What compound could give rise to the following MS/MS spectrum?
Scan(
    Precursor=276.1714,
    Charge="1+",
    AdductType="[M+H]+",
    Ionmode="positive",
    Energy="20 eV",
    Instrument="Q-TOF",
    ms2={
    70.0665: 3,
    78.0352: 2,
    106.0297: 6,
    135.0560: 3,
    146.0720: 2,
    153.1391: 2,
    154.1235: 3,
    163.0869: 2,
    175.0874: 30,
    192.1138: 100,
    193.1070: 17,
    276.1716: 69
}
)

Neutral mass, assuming [M+H]+: 276.1714 - 1.0073 = 275.1641 Da.
Entry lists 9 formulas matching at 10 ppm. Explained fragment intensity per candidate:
C15H21N3O2 +2.7 ppm, 87%
C10H22ClN7 +5.8 ppm, 83%
C8H18FN9O +8.3 ppm, 78%
m/z 154.1235: C9H16NO+ (C15H21N3O2); unassigned (C10H22ClN7).
Looks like C15H21N3O2 is the answer: fragments fit, +2.7 ppm, RDBE 7.
Interpreting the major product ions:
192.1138 C10H14N3O+, loss of C5H8O
175.0874 C10H11N2O+, loss of C5H11NO
135.0560 C7H7N2O+, loss of C8H15NO
106.0297 C6H4NO+, loss of C9H18N2O
70.0665 C4H8N+, loss of C11H14N2O2; pyrrolinium (proline/pyrrolidine immonium)
Hence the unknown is CCCCC(=O)NC1CCN(C(=O)c2ccccn2)C1, corresponding to C15H21N3O2.
